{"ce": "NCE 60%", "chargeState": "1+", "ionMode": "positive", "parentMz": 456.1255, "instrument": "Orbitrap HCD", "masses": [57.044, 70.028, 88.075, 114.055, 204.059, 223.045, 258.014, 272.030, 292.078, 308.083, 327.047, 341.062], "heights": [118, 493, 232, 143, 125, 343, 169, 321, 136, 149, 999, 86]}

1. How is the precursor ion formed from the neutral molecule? [M+H]+
2. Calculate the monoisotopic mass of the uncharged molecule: 455.1183
3. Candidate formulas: C22H22ClN5O2S (-0.1 ppm), C20H26NO7PS (+3.2 ppm), C13H23Cl2N9O5 (-3.7 ppm), C28H17N5S (-4.9 ppm); 141 CHNOPSFCl formulas within 5 ppm
4. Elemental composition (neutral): C22H22ClN5O2S
5. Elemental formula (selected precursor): C22H23ClN5O2S+
6. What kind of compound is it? Organoheterocyclic compounds > Thienodiazepines
7. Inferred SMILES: Cc1nnc2n1-c1sc(CCC(=O)N3CCOCC3)cc1C(c1ccccc1Cl)=NC2
8. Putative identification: Apafant
